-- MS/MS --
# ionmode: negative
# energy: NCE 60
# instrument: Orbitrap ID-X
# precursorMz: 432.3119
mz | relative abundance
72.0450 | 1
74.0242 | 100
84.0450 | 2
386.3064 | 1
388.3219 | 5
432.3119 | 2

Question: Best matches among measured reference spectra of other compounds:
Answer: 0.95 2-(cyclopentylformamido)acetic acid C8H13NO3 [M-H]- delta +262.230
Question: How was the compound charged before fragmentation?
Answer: [M-H]-
Question: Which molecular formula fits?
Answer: C26H43NO4
Question: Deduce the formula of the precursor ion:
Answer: C26H42NO4-
Question: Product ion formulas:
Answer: 388.3219 C25H42NO2-; 74.0242 C2H4NO2-
Question: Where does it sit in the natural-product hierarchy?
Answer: Terpenoids; Steroids; Cholane steroids
Question: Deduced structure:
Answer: CC(CCC(=O)NCC(=O)O)C1CCC2C3CCC4CC(O)CCC4(C)C3CCC12C
Question: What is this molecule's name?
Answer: Glycolithocholic acid
Question: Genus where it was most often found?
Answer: Homo
